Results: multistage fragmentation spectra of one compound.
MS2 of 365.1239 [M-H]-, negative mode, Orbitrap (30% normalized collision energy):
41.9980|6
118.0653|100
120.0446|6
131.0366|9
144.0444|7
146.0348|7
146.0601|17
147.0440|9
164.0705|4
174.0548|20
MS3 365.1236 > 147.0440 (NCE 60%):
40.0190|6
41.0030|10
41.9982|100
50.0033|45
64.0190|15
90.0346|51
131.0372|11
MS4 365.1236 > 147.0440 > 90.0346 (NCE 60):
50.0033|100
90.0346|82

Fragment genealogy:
C19H17N4O4- -(C12H12NO3)-> C7H5N3O-
{"formula": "C19H18N4O4", "smiles": "CC(C(=O)NC(Cc1ccccc1)C(=O)O)n1nnc2ccccc2c1=O"}
